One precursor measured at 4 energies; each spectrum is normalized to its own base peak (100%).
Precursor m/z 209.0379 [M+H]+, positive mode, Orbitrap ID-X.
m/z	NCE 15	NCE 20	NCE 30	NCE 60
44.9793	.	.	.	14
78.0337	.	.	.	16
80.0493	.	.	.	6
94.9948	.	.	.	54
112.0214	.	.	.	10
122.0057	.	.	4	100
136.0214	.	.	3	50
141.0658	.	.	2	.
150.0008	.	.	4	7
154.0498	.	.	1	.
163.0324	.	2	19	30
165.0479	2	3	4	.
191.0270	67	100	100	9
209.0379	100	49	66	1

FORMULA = C9H8N2O2S
SMILES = Cc1nc(-c2c[nH]c(C(=O)O)c2)cs1
